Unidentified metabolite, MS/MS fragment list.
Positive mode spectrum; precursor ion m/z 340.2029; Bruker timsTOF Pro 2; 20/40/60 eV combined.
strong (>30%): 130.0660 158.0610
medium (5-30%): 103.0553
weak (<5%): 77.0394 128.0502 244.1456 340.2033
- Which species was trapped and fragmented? [M+H]+
- For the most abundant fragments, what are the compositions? 244.1456 C14H18N3O+; 158.0610 C10H8NO+; 130.0660 C9H8N+
- Formula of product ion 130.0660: C9H8N+
- Which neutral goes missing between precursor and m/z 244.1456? C6H8O
- Formula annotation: C20H25N3O2
- Deduced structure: c12ccn(C)c1cccc2C(=O)N1CCN(C(=O)C2CCCC2)CC1
